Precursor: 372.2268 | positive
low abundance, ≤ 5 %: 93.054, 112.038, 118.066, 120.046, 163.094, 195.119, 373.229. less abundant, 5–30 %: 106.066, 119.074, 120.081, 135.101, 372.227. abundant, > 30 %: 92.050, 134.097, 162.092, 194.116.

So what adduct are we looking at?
[M+H]+
Which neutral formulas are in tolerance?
C14H26FN9O2 (+0.5 ppm), C16H30ClN7O (-1.4 ppm), C19H28F3N3O (+2.9 ppm); 40 CHNOPSFCl formulas within 10 ppm
Neutral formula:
C19H28F3N3O
Which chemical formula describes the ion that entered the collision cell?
C19H29F3N3O+
Which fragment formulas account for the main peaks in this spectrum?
194.116 C9H15F3N+, 162.092 C10H12NO+, 120.081 C8H10N+, 120.046 C7H6NO+
RDB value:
6
Substructures:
amide; tertiary amine; pyridine; piperidine; trifluoromethyl
Name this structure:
3-methyl-2-(pyridin-3-yl)-N-{2-[1-(2,2,2-trifluoroethyl)piperidin-4-yl]ethyl}butanamide
Structure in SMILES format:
CC(C)C(C(=O)NCCC1CCN(CC(F)(F)F)CC1)c1cccnc1
MS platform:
Bruker timsTOF Pro 2
Energy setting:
40 eV
Collision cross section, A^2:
178.8
